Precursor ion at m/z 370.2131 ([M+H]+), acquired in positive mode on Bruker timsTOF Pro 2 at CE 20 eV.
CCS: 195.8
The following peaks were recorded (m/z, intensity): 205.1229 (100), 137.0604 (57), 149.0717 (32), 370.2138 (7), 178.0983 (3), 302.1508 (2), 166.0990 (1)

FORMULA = C21H27N3O3
SMILES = COc1ccc(CNC(=O)c2cnn3c2CCCC3)c(OC2CCCC2)c1
NAME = N-{[2-(cyclopentyloxy)-4-methoxyphenyl]methyl}-4H,5H,6H,7H-pyrazolo[1,5-a]pyridine-3-carboxamide
